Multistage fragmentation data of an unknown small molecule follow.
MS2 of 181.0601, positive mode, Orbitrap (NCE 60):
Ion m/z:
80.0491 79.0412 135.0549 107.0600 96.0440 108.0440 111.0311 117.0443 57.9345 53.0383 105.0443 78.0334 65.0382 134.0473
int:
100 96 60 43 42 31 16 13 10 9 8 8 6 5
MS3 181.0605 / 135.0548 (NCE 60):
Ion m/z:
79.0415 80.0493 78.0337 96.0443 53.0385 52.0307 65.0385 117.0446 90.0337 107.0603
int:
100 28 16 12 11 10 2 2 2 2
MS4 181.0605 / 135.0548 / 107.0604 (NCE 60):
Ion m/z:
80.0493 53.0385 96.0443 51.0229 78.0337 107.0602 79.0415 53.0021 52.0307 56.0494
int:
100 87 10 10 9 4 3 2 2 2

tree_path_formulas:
C8H9N2O3+, minus CH2O2 gives C7H7N2O+, minus CO gives C6H7N2+
ADDUCT: [M+H]+
FORMULA: C8H8N2O3
CLASS: Organic acids and derivatives > Carboxylic acids and derivatives > Amino acids, peptides, and analogues
SMILES: O=C(O)CNC(=O)c1cccnc1
NAME: Nicotinuric acid
